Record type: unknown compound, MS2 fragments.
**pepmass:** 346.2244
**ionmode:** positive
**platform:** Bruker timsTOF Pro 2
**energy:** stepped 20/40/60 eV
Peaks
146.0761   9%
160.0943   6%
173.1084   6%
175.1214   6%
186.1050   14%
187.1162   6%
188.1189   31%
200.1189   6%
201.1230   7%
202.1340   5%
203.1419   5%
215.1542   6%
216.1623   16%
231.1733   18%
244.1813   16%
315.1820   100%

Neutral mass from [M+H]+: 346.2244 - 1.0073 = 345.2171 Da.
Candidate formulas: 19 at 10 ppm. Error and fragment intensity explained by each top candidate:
C15H28FN5O3 -1.4 ppm, 72%
C9H29FN9O2P +1.6 ppm, 77%
C18H27N5O2 +1.9 ppm, 94%
C13H25F2N9 -8.6 ppm, 73%
C23H27N3 -9.8 ppm, 84%
Fragment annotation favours C18H27N5O2, with a +1.9 ppm error and RDBE of 8.
My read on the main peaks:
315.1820 C17H23N4O2+, loss of methylamine (CH5N)
244.1813 C15H22N3+, loss of C3H6N2O2
216.1623 C14H20N2+, loss of C4H8N3O2
215.1542 C14H19N2+, loss of C4H9N3O2
188.1189 C11H14N3+, loss of C7H14N2O2
175.1214 C11H15N2+, loss of C7H13N3O2
173.1084 C11H13N2+, loss of C7H15N3O2
Substructures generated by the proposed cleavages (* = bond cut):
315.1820 *C(=O)NC(=O)CNc1c(N2CCCC2)cccc1N1CCCC1
244.1813 *CNc1c(N2CCCC2)cccc1N1CCCC1
216.1623 *c1c(N2CCCC2)cccc1N1CCCC1
215.1542 *c1c(N2CCCC2)cccc1N1CCCC1
Structure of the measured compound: 1-(2-{[2,6-bis(pyrrolidin-1-yl)phenyl]amino}acetyl)-3-methylurea, C18H27N5O2, CNC(=O)NC(=O)CNc1c(N2CCCC2)cccc1N1CCCC1.
